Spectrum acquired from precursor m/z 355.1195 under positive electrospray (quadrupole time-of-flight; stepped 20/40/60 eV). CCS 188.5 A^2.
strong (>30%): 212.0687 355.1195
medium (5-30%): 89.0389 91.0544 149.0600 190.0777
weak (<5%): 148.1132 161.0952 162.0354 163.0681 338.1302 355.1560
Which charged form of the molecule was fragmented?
[M+Na]+
Enter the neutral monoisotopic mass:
332.1307
Formula, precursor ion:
C16H20N4NaO2S+
Peak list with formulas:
212.0687 C11H11NNaO2+, 91.0544 C7H7+, 89.0389 C7H5+
m/z 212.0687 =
C11H11NNaO2+
Assign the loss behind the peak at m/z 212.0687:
C5H9N3S
Identify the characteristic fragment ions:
91.0544 = benzyl/tropylium
Formula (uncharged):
C16H20N4O2S
Ring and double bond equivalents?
9
Groups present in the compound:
amide; benzene ring
Top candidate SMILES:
CCC(=O)NC(C(=O)Nc1nnc(C(C)C)s1)c1ccccc1
